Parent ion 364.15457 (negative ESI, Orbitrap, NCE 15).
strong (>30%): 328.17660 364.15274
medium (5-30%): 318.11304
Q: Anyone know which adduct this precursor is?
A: [M+Cl]-
Q: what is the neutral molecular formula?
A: C17H23N5O2
Q: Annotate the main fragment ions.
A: 328.17660 C17H22N5O2-
Q: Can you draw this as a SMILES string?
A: CC(Oc1ccccc1)C(=O)NCc1nnnn1C1CCCCC1
